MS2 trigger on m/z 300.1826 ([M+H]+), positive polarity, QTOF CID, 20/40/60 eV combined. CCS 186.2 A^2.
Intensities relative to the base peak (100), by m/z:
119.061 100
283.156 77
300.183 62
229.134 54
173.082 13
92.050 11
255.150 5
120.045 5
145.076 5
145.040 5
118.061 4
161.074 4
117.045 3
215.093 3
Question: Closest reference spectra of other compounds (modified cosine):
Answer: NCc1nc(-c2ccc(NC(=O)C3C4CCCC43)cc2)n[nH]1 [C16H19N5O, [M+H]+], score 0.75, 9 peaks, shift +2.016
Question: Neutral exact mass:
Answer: 299.1746
Question: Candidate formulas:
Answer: C16H21N5O (+2.4 ppm), C8H25N7O3S (+4.6 ppm), C11H21F4N5 (+6.7 ppm), C10H26ClN5O3 (+9.7 ppm); 16 CHNOPSFCl formulas within 10 ppm
Question: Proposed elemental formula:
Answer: C16H21N5O
Question: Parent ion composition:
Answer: C16H22N5O+
Question: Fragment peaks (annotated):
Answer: 283.156 C16H19N4O+; 173.082 C9H9N4+; 120.045 C7H6NO+; 92.050 C6H6N+
Question: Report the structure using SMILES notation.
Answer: NCc1nc(-c2ccc(NC(=O)CCC3CCC3)cc2)n[nH]1
